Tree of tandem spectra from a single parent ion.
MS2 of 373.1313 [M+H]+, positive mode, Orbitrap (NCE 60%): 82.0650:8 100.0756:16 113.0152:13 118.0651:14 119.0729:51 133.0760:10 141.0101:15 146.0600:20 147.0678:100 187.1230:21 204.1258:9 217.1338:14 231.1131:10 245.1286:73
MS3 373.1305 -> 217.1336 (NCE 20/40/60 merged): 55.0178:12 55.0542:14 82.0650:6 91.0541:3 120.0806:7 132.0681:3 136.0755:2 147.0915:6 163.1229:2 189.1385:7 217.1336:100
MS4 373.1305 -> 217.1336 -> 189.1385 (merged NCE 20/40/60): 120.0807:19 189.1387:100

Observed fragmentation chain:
C20H22ClN2O3+ -(C7H5ClO2)-> C13H17N2O+ -(CO)-> C12H17N2+
Proposed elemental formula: C20H21ClN2O3. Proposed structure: C(Oc1ccc(Cl)cc1)C(=O)Nc1ccc(C)c(N2CCCCC2=O)c1.
